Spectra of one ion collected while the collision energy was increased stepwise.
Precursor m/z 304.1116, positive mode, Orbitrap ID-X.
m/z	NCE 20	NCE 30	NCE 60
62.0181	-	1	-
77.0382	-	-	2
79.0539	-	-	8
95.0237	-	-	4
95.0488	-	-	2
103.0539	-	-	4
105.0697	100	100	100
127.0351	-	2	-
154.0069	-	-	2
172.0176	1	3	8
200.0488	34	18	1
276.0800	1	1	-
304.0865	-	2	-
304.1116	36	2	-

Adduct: [M+H]+
Fragments: 200.0488 C7H10N3O2S+; 105.0697 C8H9+
Formula: C15H17N3O2S
Smiles: CCOC(=O)c1cnc(SCc2ccc(C)cc2)nc1N
